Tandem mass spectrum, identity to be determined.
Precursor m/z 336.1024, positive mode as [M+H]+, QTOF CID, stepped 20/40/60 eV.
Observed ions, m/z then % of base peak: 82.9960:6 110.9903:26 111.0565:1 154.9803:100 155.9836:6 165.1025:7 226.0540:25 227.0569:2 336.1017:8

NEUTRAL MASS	335.0940
PRECURSOR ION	C15H18N3O4S+
FRAGMENTS	226.0540 C10H12NO3S+; 154.9803 C6H3O3S+; 110.9903 C5H3OS+
FORMULA	C15H17N3O4S
SMILES	CC(C)C(NC(=O)c1ccc(C(=O)O)s1)c1nc(C2CC2)no1
